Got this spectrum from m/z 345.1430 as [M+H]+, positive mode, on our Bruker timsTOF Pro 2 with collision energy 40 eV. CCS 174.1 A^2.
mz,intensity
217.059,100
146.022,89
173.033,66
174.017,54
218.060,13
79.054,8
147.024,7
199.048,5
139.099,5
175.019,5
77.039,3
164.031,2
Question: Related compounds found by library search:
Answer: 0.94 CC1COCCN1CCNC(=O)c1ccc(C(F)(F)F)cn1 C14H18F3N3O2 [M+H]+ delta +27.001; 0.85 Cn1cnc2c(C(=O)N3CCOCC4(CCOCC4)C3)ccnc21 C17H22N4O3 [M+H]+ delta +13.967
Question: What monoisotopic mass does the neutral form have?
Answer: 344.1348
Question: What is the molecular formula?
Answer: C16H19F3N2O3
Question: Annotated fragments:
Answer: 217.059 C9H8F3N2O+, 173.033 C7H4F3N2+, 146.022 C6H3F3N+
Question: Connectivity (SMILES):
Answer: COC1CCC2OCCN(C(=O)c3ccc(C(F)(F)F)cn3)C2C1
